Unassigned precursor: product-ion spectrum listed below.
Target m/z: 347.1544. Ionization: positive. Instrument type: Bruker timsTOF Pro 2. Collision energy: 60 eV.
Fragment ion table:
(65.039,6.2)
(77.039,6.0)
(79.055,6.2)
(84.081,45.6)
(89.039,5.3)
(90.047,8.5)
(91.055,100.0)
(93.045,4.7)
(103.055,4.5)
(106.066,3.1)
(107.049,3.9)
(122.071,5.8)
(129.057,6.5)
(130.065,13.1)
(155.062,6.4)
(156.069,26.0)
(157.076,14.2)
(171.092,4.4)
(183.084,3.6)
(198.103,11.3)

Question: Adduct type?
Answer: [M+H]+
Question: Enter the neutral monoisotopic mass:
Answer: 346.1463
Question: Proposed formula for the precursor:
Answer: C17H23N4O2S+
Question: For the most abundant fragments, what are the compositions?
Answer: 198.103 C12H12N3+; 91.055 C7H7+; 90.047 C7H6+; 84.081 C5H10N+; 65.039 C5H5+
Question: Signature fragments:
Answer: 91.055 = benzyl/tropylium, 84.081 = tetrahydropyridinium (piperidine type), 77.039 = phenyl
Question: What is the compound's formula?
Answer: C17H22N4O2S
Question: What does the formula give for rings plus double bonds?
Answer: 9
Question: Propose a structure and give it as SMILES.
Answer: Cc1cncc(NCc2cccc(S(=O)(=O)N3CCCCC3)c2)n1
